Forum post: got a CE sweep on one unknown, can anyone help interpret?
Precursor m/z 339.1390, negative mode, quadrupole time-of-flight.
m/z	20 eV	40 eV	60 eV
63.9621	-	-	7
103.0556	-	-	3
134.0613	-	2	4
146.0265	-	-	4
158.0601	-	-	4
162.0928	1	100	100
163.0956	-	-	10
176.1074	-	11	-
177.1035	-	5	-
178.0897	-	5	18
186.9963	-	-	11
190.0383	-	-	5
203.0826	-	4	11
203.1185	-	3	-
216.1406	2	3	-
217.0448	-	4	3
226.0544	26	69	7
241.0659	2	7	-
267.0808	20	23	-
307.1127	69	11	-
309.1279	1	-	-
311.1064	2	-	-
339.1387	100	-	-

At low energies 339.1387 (C16H23N2O4S-) dominates the spectrum; 162.0928 (C10H12NO-) does so at high energies.
- Precursor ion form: [M-H]-
- Formula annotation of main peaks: 307.1127 C15H19N2O3S-; 267.0808 C12H15N2O3S-; 226.0544 C10H12NO3S-; 162.0928 C10H12NO-
- Which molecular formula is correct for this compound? C16H24N2O4S
- Proper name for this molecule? N-ethyl-3-{[(1R,2S)-2-(methoxymethyl)cyclobutyl]sulfamoyl}-N-methylbenzamide
- Best-matching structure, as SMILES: CCN(C)C(=O)c1cccc(S(=O)(=O)NC2CCC2COC)c1
